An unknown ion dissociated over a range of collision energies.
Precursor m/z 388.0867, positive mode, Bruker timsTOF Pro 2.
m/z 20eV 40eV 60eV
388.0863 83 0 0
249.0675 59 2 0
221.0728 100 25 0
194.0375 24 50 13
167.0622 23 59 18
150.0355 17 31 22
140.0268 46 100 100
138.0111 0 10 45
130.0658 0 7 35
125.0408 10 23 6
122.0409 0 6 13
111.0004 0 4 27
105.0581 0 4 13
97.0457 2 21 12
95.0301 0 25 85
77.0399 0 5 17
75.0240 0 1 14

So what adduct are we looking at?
[M+H]+
Top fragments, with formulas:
125.0408 C7H6FO+, 97.0457 C6H6F+, 95.0301 C6H4F+
Assigned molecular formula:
C19H15ClFN3O3
Putative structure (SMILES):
O=C1CC(c2nc(COc3cccc(F)c3)no2)CN1c1ccc(Cl)cc1
Known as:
1-(4-chlorophenyl)-4-{3-[(3-fluorophenoxy)methyl]-1,2,4-oxadiazol-5-yl}pyrrolidin-2-one
